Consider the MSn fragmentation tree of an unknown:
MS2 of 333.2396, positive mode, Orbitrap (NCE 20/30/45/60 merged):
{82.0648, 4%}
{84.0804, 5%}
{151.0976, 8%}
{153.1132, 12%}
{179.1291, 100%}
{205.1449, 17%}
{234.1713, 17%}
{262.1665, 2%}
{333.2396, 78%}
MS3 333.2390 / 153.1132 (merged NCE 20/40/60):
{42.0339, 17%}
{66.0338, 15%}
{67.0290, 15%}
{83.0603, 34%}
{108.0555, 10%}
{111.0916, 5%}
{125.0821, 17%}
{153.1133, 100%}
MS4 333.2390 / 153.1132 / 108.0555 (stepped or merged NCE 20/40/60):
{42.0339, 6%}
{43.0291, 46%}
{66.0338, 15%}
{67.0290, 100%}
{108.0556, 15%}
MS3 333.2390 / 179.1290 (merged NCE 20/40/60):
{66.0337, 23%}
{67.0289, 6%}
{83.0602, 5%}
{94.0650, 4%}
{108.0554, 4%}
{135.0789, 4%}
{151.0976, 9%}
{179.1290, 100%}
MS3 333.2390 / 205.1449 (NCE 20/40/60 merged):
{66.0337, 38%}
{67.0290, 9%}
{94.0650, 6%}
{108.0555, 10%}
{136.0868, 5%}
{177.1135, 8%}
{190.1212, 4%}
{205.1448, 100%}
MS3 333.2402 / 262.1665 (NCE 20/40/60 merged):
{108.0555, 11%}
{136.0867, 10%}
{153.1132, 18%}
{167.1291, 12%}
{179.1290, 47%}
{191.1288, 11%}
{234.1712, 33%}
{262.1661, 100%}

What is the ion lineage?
C17H29N6O+, minus C10H16N2O gives C7H13N4+, minus C2H7N gives C5H6N3+
C17H29N6O+, minus C8H14N2O gives C9H15N4+
C17H29N6O+, minus C6H12N2O gives C11H17N4+
C17H29N6O+, minus C4H9N gives C13H20N5O+
Adduct: [M+H]+
Formula: C17H28N6O
Smiles: CCNc1cc(C)nc(N2CCN(CC(=O)N3CCCC3)CC2)n1
